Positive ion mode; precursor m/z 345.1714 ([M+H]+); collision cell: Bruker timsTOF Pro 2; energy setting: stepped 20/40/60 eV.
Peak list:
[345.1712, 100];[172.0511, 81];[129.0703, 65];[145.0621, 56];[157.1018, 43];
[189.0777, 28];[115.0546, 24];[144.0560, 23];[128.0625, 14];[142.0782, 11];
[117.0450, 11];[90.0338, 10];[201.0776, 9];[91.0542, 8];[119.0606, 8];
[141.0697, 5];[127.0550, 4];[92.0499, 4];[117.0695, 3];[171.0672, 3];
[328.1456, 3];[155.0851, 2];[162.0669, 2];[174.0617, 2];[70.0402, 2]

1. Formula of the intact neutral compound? C21H20N4O
2. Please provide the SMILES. O=C(NCC1CC12CCc1ccccc12)c1cccc(-n2cncn2)c1
